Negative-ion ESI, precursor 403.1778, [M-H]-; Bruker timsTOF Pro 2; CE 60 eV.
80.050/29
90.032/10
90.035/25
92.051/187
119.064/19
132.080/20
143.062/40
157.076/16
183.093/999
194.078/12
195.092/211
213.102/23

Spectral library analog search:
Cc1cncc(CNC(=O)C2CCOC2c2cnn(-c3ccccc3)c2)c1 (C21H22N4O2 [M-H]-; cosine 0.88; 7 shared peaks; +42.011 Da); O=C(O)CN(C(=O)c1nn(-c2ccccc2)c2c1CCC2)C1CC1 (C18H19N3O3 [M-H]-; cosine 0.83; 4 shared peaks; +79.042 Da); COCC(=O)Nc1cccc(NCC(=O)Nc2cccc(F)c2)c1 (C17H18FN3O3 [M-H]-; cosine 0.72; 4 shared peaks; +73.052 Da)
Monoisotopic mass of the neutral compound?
404.1848
Molecular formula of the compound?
C23H24N4O3
Which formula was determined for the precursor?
C23H23N4O3-
Main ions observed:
195.092 C13H11N2-; 183.093 C12H11N2-; 143.062 C9H7N2-; 92.051 C6H6N-
From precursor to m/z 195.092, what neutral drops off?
C10H12N2O3
Structure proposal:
CC(=O)Nc1ccc(CNC(=O)C2CCOC2c2cnn(-c3ccccc3)c2)cc1
